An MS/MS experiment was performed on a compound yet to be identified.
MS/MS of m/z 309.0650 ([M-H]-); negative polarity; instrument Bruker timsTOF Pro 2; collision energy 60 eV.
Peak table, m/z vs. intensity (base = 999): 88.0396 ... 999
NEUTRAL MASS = 310.0720
PRECURSOR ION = C14H14ClN2O4-
FRAGMENTS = 88.0396 C3H6NO2-
FORMULA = C14H15ClN2O4
RDBE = 8
GROUPS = carboxylic acid, amide, lactam, benzene ring, aryl chloride
SMILES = CC(NC(=O)C1CCN(c2cccc(Cl)c2)C1=O)C(=O)O
